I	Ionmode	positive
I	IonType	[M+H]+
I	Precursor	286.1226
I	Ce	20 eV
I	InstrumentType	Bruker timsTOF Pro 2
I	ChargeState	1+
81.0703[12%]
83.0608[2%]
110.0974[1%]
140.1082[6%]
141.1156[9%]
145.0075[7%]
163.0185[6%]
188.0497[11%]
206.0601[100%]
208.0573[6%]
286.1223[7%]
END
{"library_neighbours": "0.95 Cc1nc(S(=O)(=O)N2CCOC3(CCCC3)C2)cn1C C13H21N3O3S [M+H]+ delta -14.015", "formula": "C12H19N3O3S", "fragments": "206.0601 C6H12N3O3S+, 188.0497 C6H10N3O2S+, 145.0075 C4H5N2O2S+, 141.1156 C8H15NO+, 140.1082 C8H14NO+, 81.0703 C6H9+", "groups": "sulfonamide, morpholine, imidazole", "smiles": "Cn1cnc(S(=O)(=O)N2CCOC3(CCCC3)C2)c1"}
